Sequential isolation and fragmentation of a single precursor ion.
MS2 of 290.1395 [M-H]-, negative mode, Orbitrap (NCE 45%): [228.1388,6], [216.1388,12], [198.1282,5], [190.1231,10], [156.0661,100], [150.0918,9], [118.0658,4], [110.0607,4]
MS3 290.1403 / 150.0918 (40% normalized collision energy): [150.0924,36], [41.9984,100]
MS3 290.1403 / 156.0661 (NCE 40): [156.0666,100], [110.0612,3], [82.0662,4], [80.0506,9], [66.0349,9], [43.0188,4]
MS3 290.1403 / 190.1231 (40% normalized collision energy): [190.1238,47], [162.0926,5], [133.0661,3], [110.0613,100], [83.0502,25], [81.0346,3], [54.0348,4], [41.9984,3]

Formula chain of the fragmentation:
C16H20NO4-, minus C7H8O3 gives C9H12NO-
C16H20NO4-, minus C9H10O gives C7H10NO3-
C16H20NO4-, minus C4H4O3 gives C12H16NO-
Question: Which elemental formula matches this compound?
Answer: C16H21NO4
Question: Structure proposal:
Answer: O=C(O)C1CC2OCCC2N1C(=O)C1CC2C=CC1CC2
